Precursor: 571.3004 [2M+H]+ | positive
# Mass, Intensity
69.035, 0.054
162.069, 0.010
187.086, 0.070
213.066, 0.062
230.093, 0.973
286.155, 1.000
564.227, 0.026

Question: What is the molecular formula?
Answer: C16H19N3O2
Question: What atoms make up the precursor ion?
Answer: C32H39N6O4+
Question: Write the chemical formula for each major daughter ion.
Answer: 286.155 C16H20N3O2+; 230.093 C12H12N3O2+; 213.066 C12H9N2O2+; 187.086 C11H11N2O+; 69.035 C4H5O+
Question: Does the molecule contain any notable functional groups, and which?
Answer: amide, benzene ring
Question: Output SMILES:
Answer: CC(C)(C)NC(=O)c1cccc(-c2noc(C3CC3)n2)c1
Question: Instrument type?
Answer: Bruker timsTOF Pro 2
Question: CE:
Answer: stepped 20/40/60 eV
Question: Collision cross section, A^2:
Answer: 233.8
